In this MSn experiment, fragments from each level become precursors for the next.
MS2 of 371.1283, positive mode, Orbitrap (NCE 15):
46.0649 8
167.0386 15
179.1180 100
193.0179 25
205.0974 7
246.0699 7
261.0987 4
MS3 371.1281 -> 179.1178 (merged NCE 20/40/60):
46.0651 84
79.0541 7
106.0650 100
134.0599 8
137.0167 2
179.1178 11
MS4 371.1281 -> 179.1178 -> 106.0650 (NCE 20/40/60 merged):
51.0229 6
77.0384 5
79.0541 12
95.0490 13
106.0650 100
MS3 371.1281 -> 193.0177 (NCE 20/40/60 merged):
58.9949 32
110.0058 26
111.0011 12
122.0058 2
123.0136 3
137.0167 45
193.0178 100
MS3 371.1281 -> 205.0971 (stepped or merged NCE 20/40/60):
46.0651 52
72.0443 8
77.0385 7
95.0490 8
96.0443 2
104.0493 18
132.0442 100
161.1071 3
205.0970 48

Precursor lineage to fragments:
C17H19N6O2S+ -(C7H4N4OS)-> C10H15N2O+ -(C3H7NO)-> C7H8N+
C17H19N6O2S+ -(C10H14N2O)-> C7H5N4OS+
C17H19N6O2S+ -(C6H6N4S)-> C11H13N2O2+
Adduct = [M+H]+
Formula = C17H18N6O2S
Smiles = s1ccnc1-c1[nH]ncc1NC(=O)Nc1ccccc1CC(=O)N(C)C
